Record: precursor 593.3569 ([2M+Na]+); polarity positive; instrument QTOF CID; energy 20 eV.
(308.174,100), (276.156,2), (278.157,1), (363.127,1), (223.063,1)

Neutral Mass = 285.1841
Formula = C17H23N3O
Precursor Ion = C34H46N6NaO2+
Fragments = 308.174 C17H23N3NaO+
